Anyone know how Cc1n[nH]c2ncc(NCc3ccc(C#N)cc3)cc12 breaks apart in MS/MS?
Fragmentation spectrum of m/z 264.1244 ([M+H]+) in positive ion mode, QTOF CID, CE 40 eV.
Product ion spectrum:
large [30-100%]: m/z 121.0643 148.0753 [C7H8N4+]
medium [5-30%]: m/z 107.0486 116.0501 [C8H6N+] 120.0564 [C6H6N3+]
small [0-5%]: m/z 94.0532
